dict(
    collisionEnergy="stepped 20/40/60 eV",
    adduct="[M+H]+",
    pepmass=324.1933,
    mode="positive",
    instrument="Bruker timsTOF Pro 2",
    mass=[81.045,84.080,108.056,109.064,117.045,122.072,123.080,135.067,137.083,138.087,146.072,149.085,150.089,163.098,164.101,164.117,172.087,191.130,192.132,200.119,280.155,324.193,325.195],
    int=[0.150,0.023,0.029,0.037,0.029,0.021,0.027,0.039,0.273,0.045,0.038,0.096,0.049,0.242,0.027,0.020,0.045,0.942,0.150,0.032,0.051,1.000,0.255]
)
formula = C17H21N7
smiles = CNc1cc(N2CCCC2CNc2cc(C#N)cc(C)n2)ncn1
